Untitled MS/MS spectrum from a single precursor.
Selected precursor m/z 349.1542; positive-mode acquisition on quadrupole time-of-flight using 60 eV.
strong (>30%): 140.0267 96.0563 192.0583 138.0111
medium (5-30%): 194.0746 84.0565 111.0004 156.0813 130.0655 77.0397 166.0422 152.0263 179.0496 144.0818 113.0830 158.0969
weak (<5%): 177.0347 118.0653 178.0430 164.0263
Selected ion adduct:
[M+H]+
Formula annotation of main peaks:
194.0746 C11H13ClN+; 192.0583 C11H11ClN+; 140.0267 C7H7ClN+; 138.0111 C7H5ClN+; 96.0563 C4H6N3+
Assignment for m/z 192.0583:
C11H11ClN+
What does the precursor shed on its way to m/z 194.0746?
C5H9N5O
Give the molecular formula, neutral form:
C16H21ClN6O
Structure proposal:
Cc1n[nH]c(CNC(=O)NCC2CCN(c3ccccc3Cl)C2)n1
